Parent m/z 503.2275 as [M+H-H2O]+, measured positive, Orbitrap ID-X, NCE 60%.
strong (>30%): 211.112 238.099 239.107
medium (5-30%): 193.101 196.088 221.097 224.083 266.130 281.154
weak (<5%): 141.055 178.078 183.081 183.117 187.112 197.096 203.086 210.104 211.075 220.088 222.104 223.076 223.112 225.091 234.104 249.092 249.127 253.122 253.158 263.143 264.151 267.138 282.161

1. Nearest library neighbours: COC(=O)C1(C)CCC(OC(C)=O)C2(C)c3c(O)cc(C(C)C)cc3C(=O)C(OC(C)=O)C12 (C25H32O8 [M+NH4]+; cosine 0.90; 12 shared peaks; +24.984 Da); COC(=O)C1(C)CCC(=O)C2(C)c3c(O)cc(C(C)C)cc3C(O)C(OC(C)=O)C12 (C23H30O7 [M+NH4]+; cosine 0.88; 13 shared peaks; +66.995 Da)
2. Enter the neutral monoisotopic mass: 520.2308
3. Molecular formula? C27H36O10
4. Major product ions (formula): 266.130 C18H18O2+, 239.107 C16H15O2+, 238.099 C16H14O2+, 224.083 C15H12O2+, 221.097 C16H13O+, 211.112 C15H15O+, 211.075 C14H11O2+, 196.088 C14H12O+
5. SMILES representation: COC(=O)C1(C)C(OC(C)=O)CC(OC(C)=O)C2(C)c3c(O)cc(C(C)C)cc3C(O)C(OC(C)=O)C12
